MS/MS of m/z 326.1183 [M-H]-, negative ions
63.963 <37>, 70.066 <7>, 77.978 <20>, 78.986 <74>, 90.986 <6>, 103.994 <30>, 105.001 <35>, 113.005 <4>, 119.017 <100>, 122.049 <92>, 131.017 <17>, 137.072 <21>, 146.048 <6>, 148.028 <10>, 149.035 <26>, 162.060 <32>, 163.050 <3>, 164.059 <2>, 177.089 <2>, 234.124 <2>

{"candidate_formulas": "C14H21N3O4S (+0.9 ppm), C14H19ClFN5O (-2.0 ppm), C10H23ClN5O3P (+8.8 ppm); 50 CHNOPSFCl formulas within 10 ppm", "formula": "C14H21N3O4S", "precursor_ion": "C14H20N3O4S-", "rdbe": "6", "smiles": "c1(C)nc(OC)ccc1NC(=O)CC1CS(=O)(=O)CCN1C", "instrument": "Bruker timsTOF Pro 2", "collision_energy": "40 eV", "ccs": "179.6"}
